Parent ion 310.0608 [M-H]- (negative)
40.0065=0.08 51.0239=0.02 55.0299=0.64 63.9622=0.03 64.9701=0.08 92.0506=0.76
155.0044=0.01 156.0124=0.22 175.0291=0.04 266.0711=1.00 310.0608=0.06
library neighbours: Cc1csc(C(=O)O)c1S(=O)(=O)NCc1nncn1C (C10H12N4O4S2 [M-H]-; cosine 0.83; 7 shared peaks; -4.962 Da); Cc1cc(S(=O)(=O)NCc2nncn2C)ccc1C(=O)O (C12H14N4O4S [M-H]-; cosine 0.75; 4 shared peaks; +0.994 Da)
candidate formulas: C14H9F4N3O (-0.3 ppm), C8H11F2N5O6 (+1.1 ppm), C10H17NO8S (+1.9 ppm), C11H13N5O4S (-2.4 ppm), C10H16F2N3O2PS (+3.8 ppm); 32 CHNOPSFCl formulas within 5 ppm
formula: C11H13N5O4S
neutral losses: CO2 (carbon dioxide) to 266.0711
smiles: Cc1ncc(S(=O)(=O)NCc2nncn2C)cc1C(=O)O
instrument: Orbitrap ID-X, MSn scans merged into one pseudo-MS2
collision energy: NCE 20/30/40/60 merged
